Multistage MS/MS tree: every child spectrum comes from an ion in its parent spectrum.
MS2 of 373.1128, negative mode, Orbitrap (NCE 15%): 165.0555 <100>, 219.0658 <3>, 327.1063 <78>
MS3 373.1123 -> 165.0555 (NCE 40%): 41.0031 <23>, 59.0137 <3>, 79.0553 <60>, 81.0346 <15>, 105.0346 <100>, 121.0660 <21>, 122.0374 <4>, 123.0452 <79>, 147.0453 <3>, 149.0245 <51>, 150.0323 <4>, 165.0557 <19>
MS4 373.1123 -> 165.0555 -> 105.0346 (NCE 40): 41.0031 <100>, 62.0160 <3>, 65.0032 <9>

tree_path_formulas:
C16H21O10- -(C7H12O7)-> C9H9O3- -(C2H4O2)-> C7H5O-
{"adduct": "[M+HCOO]-", "formula": "C15H20O8", "class": "Organooxygen compounds / Carbohydrates and carbohydrate conjugates", "smiles": "CC(=O)c1c(C)cc(OC2OC(CO)C(O)C(O)C2O)cc1O"}
